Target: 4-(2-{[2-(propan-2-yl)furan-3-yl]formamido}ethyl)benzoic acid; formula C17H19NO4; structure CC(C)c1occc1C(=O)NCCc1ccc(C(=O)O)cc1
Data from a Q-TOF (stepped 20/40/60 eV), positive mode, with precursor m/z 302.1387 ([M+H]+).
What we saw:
strong (>30%): 103.0547 131.0495 137.0601
medium (5-30%): 77.0393 79.0549 81.0706 105.0705 149.0603 284.1288 302.1395
weak (<5%): 91.0550 94.0421 95.0135 109.0654 122.0366
Ion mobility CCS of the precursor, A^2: 170.9
